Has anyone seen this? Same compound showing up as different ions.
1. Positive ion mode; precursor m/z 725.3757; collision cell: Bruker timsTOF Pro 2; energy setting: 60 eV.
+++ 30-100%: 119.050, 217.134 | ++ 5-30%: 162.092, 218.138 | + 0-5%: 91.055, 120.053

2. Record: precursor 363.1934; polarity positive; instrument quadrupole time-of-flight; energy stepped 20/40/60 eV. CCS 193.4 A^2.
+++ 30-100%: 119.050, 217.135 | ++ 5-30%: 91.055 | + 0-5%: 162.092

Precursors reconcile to 362.1842 from 725.3757 as [2M+H]+, 362.1861 from 363.1934 as [M+H]+.
What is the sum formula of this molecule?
C20H22N6O
Peak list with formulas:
from the [M+H]+ precursor, 217.135 C13H17N2O+, 162.092 C10H12NO+, 119.050 C8H7O+, 91.055 C7H7+
SMILES:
Cc1ccc(C(=O)N2CCN(Cc3nnnn3-c3ccccc3)CC2)cc1
What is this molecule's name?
1-(4-methylbenzoyl)-4-[(1-phenyl-1H-1,2,3,4-tetrazol-5-yl)methyl]piperazine
